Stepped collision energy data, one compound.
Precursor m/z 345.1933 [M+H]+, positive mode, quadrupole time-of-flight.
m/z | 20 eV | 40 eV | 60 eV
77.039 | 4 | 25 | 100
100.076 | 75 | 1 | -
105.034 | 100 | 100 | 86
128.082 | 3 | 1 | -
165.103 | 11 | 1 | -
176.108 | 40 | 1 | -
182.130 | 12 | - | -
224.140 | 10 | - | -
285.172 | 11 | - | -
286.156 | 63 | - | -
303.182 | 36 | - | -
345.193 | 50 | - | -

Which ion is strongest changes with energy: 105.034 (C7H5O+) at the low end, 77.039 (C6H5+) at the high end.
1. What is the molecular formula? C18H24N4O3
2. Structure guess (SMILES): CC(=O)NC(C)(C)c1noc(C(NC(=O)c2ccccc2)C(C)C)n1
